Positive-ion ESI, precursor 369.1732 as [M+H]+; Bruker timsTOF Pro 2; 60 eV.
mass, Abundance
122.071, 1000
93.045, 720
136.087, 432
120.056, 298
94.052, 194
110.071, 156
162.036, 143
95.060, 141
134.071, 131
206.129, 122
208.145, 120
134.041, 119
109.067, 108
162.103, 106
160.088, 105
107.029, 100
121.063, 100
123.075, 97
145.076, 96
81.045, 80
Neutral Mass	368.1649
Precursor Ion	C20H22FN4O2+
Fragments	208.145 C11H18N3O+; 162.036 C9H5FNO+; 136.087 C7H10N3+; 134.071 C7H8N3+; 122.071 C6H8N3+; 120.056 C6H6N3+; 95.060 C5H7N2+; 93.045 C5H5N2+
Formula	C20H21FN4O2
Groups	amide; alcohol; aniline nitrogen; benzene ring; pyridine; indole; piperidine
Smiles	n1cccc(NC(=O)c2cc3c(F)cccc3[nH]2)c1N1CCC(CO)CC1
